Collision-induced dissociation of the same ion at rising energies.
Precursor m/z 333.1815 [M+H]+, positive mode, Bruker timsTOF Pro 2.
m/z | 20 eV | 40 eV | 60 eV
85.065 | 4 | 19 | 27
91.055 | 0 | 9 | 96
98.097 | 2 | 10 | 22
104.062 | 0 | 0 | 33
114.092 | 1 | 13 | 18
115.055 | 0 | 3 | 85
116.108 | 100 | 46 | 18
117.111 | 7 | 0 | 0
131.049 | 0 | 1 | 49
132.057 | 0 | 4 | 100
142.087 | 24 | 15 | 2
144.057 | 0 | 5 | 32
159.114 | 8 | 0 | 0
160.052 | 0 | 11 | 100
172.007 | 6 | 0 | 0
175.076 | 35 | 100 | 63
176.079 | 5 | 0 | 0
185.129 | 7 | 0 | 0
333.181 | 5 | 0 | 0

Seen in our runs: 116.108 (C6H14NO+) tops the low-energy scan, 132.057 (C9H8O+) tops the high-energy scan.
FRAGMENTS: 175.076 C11H11O2+; 160.052 C10H8O2+; 144.057 C10H8O+; 142.087 C7H12NO2+; 132.057 C9H8O+; 131.049 C9H7O+; 116.108 C6H14NO+; 115.055 C9H7+
FORMULA: C18H24N2O4
SMILES: COc1cccc2cc(C(C)NC(=O)N(C)CC3CCCO3)oc12
